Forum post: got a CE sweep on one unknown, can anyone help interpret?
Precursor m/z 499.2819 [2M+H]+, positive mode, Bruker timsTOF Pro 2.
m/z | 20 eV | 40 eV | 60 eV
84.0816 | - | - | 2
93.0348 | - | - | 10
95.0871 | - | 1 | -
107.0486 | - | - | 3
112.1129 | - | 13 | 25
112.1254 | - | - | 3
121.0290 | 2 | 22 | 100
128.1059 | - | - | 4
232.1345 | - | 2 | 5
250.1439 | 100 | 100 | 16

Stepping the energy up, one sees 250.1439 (C14H20NO3+) lose its lead to 121.0290 (C7H5O2+).
Fragment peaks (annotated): 250.1439 C14H20NO3+, 121.0290 C7H5O2+, 112.1129 C7H14N+, 93.0348 C6H5O+. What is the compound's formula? C14H19NO3. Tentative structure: CC1CCCN(C(=O)c2cccc(O)c2)C1CO.
